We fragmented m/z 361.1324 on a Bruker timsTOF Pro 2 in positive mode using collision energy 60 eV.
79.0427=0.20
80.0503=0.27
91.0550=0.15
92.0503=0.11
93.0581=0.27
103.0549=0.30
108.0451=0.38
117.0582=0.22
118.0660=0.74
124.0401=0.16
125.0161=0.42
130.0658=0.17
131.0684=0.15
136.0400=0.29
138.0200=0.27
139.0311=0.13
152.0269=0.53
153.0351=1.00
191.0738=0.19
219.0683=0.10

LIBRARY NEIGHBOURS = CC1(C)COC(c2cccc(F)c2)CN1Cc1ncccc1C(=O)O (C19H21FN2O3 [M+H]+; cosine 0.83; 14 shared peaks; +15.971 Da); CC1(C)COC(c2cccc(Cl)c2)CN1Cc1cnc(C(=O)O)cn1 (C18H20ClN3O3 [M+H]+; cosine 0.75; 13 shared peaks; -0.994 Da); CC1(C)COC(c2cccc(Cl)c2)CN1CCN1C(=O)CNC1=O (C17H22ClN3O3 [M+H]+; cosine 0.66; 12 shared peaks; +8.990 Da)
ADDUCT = [M+H]+
FORMULA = C19H21ClN2O3
DIAGNOSTIC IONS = 125.0161 = chlorobenzyl
GROUPS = carboxylic acid, tertiary amine, benzene ring, pyridine, morpholine, aryl chloride
SMILES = CC1(C)COC(c2cccc(Cl)c2)CN1Cc1ncccc1C(=O)O
NAME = 2-{[2-(3-chlorophenyl)-5,5-dimethylmorpholin-4-yl]methyl}pyridine-3-carboxylic acid
